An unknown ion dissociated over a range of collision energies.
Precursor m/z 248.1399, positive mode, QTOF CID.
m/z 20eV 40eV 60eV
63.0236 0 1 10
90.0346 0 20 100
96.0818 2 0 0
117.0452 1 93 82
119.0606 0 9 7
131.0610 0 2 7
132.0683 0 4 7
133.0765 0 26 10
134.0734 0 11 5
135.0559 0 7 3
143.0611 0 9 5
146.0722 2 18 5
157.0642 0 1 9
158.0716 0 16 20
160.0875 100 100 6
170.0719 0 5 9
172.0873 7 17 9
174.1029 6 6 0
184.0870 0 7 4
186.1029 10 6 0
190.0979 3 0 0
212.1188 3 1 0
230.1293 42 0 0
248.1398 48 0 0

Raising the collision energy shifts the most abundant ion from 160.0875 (C9H10N3+) to 90.0346 (C6H4N+).
1. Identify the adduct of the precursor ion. [M+H]+
2. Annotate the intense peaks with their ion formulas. 230.1293 C13H16N3O+; 172.0873 C10H10N3+; 160.0875 C9H10N3+; 158.0716 C9H8N3+; 146.0722 C8H8N3+; 134.0734 C7H8N3+; 133.0765 C8H9N2+; 117.0452 C7H5N2+
3. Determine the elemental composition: C13H17N3O2
4. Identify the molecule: 6-[2-(1-hydroxyethyl)morpholin-4-yl]-2-methylpyridine-3-carbonitrile
5. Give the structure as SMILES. Cc1nc(N2CCOC(C(C)O)C2)ccc1C#N
